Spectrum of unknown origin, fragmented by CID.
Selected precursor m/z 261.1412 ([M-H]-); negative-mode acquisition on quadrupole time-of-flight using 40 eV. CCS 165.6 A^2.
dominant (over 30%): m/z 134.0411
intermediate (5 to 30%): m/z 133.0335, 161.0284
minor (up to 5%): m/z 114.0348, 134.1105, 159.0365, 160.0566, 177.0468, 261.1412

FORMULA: C15H19FN2O
SMILES: CC(NC(=O)c1c[nH]c2cc(F)ccc12)C(C)(C)C
NAME: N-(3,3-dimethylbutan-2-yl)-6-fluoro-1H-indole-3-carboxamide
